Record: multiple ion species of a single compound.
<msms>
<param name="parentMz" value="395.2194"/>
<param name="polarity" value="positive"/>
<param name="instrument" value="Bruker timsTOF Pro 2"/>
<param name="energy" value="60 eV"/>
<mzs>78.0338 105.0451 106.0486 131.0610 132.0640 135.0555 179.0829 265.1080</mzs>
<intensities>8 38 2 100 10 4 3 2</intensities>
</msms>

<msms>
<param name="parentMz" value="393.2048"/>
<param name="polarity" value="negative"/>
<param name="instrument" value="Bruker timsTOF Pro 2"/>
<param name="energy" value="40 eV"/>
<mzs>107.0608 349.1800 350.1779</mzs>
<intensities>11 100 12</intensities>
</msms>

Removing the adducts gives 394.2121 from 395.2194 as [M+H]+; 394.2121 from 393.2048 as [M-H]-.
1. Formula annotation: C21H26N6O2
2. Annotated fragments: from the [M-H]- precursor, 349.1800 C19H21N6O-; 107.0608 C6H7N2-
3. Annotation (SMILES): c1ccc2nc(CN3CCN(C(=O)c4n[nH]c5c4CC(C)OC5C)CC3)cn2c1
